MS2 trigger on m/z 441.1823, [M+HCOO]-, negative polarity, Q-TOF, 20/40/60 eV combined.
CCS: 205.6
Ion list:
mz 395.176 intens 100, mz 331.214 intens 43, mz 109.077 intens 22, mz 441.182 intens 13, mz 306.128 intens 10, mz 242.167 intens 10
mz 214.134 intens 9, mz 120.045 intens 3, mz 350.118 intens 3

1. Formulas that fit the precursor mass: C19H29F4O2P (-0.1 ppm), C18H28N4O4S (+2.5 ppm), C12H29N8O3PS (+5.1 ppm), C22H30ClFO3 (-6.7 ppm), C15H29F5N2O2S (-7.3 ppm); 92 CHNOPSFCl formulas within 10 ppm
2. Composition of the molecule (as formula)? C18H28N4O4S
3. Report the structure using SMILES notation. CN(C)C(=O)C1CCS(=O)(=O)C12CN(C(=O)c1cc(C(C)C)nn1CC)C2
